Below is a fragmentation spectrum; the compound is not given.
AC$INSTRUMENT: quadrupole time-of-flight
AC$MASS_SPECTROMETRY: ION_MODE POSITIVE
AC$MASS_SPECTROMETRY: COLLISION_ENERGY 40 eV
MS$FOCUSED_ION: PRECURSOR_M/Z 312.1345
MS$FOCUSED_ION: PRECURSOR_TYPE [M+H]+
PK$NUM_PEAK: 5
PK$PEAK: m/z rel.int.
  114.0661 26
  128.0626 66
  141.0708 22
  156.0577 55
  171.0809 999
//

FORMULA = C17H17N3O3
NAME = 2-(7-methoxynaphthalen-1-yl)-N-[1-(1,2,4-oxadiazol-3-yl)ethyl]acetamide
SMILES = COc1ccc2cccc(CC(=O)NC(C)c3ncon3)c2c1
